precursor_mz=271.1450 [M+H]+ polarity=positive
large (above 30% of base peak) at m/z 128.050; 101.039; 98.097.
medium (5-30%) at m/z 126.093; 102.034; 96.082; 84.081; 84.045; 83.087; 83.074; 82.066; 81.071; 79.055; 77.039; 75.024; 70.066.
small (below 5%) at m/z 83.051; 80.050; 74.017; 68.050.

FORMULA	C16H18N2O2
FRAGMENTS	128.050 C9H6N+; 98.097 C6H12N+; 77.039 C6H5+
DIAGNOSTIC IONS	77.039 = phenyl
SMILES	O=C(Oc1cccc2cccnc12)N1CCCCCC1
NAME	quinolin-8-yl azepane-1-carboxylate
INSTRUMENT	Bruker timsTOF Pro 2
COLLISION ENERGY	60 eV
CCS	161.1
